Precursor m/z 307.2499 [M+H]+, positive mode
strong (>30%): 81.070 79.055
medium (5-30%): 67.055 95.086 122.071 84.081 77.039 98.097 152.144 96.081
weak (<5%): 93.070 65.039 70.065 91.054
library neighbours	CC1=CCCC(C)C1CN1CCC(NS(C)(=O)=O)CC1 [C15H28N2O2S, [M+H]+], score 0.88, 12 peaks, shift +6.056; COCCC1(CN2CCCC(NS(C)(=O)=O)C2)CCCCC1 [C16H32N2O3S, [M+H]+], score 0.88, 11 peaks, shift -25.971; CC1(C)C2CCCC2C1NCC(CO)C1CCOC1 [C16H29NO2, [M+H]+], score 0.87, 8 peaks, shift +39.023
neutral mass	306.2420
candidate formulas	C17H30N4O (+2.2 ppm), C15H35N2O2P (-3.2 ppm), C16H34O5 (+6.5 ppm), C10H27FN10 (+7.2 ppm), C14H34N4OS (-8.8 ppm); 7 CHNOPSFCl formulas within 10 ppm
formula	C17H30N4O
precursor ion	C17H31N4O+
diagnostic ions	84.081 = tetrahydropyridinium (piperidine type)
groups	methoxy, tertiary amine, piperidine
smiles	n1cncn1C1CCN(CC2(CCOC)CCCCC2)CC1
instrument	Bruker timsTOF Pro 2
collision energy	60 eV
ccs	175.2
